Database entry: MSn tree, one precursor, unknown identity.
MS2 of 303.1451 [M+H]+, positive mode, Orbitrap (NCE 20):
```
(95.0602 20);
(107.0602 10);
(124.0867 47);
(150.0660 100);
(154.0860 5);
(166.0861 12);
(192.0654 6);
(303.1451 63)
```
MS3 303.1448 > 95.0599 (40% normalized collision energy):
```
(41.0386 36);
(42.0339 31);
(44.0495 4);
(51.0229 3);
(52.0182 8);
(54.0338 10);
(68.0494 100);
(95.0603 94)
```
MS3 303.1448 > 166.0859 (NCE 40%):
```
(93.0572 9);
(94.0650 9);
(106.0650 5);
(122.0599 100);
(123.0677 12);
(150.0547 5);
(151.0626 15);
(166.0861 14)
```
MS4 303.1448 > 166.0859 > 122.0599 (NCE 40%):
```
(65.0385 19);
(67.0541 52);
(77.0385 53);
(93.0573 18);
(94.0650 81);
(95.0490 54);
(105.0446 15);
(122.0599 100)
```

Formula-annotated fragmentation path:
C15H19N4O3+ -(C10H12N2O3)-> C5H7N2+
Which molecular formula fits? C15H18N4O3. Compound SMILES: COc1ccc(NC(=O)N2CCc3nc[nH]c3C2)cc1OC. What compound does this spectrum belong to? N-(3,4-DIMETHOXYPHENYL)-1H,4H,5H,6H,7H-IMIDAZO[4,5-C]PYRIDINE-5-CARBOXAMIDE.
